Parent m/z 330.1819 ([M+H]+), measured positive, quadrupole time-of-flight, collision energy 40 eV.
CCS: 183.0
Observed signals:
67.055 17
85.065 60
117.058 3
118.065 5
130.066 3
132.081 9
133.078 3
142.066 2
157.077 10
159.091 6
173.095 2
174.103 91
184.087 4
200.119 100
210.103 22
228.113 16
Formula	C18H23N3O3
Smiles	Cc1ccccc1-c1cc(NC(=O)C(C)OCC2CCCO2)[nH]n1
